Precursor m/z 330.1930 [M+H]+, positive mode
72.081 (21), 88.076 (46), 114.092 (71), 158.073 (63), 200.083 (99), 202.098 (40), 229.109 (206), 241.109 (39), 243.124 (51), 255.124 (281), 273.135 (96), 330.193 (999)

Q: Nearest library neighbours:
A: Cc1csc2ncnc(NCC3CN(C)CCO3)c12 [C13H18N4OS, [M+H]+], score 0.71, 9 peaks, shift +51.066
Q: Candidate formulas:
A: C17H23N5O2 (+1.7 ppm), C11H28ClN5O4 (+8.3 ppm), C12H21F2N9 (-9.3 ppm); 26 CHNOPSFCl formulas within 10 ppm
Q: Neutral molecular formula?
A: C17H23N5O2
Q: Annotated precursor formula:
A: C17H24N5O2+
Q: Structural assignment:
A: c1(C)c(C)nc(-c2ccc(NCC3CN(C)CCO3)nc2)[nH]c1=O
Q: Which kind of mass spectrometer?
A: Bruker timsTOF Pro 2
Q: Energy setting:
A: 20/40/60 eV combined
Q: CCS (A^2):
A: 184.0
